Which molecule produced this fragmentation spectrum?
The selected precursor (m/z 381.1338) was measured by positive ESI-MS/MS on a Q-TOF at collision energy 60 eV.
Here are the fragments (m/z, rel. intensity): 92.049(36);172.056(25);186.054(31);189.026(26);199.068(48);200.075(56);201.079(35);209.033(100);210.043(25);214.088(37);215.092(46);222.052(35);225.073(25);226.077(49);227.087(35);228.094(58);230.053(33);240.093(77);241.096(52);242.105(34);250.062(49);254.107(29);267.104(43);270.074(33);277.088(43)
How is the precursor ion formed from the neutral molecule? [M+H]+. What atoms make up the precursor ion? C18H17F4N4O+. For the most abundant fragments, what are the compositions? 277.088 C16H10FN4+, 267.104 C15H12FN4+, 226.077 C13H9FN3+, 215.092 C11H11N4O+. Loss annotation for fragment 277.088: C2H7F3O. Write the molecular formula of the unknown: C18H16F4N4O. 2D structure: Cc1cc(N2CCOCC2)n2nc(C(F)(F)F)c(-c3ccc(F)cc3)c2n1.
